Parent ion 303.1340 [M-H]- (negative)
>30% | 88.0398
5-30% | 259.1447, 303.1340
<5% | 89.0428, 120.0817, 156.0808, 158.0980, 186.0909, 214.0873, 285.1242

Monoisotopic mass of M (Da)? 304.1423
From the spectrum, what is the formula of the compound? C16H20N2O4
Composition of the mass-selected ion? C16H19N2O4-
Propose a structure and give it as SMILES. c1(C)ccc(N2CCC(C(=O)N(C)CC(=O)O)C2=O)cc1C
Instrument: Bruker timsTOF Pro 2
Energy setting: stepped 20/40/60 eV
CCS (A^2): 183.9
